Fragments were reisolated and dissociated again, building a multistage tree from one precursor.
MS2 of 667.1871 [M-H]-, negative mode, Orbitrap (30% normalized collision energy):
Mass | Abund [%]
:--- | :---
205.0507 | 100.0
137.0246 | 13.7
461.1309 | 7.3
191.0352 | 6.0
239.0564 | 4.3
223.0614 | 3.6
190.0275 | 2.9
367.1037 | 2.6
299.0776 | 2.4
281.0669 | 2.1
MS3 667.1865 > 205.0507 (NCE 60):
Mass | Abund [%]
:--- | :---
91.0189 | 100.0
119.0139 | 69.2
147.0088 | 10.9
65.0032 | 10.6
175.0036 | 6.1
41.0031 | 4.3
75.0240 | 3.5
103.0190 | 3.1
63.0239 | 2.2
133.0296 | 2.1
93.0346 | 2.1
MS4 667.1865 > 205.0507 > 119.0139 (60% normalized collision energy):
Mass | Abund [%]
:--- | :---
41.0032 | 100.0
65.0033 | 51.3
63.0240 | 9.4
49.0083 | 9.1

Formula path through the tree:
C30H35O17- -(C19H26O13)-> C11H9O4- -(C4H6O2)-> C7H3O2-
{"formula": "C30H36O17", "smiles": "c1cc(O)ccc1C(=O)OCC1OC(OC2(CO)OC(CO)C(O)C2OC(=O)C=Cc2cc(OC)c(O)c(OC)c2)C(O)C(O)C1O", "name": "Tenuifoliside B", "reported_from": "Polygala tenuifolia, Polygala sibirica, Polygala japonica"}
